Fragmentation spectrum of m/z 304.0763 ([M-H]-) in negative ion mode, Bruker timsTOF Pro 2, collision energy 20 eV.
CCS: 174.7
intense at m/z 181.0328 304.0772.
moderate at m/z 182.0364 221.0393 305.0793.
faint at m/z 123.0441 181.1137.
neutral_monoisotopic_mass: 305.0834. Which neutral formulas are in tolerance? C14H15N3O3S (+0.5 ppm), C9H10F3N7O2 (-4.0 ppm), C8H18Cl2FN5O2 (+4.6 ppm); 53 CHNOPSFCl formulas within 10 ppm. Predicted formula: C14H15N3O3S. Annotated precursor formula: C14H14N3O3S-. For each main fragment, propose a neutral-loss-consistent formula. 181.0328 C9H9O2S-. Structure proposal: O=S(=O)(Nc1noc(C2CC2)n1)c1ccc2c(c1)CCC2.
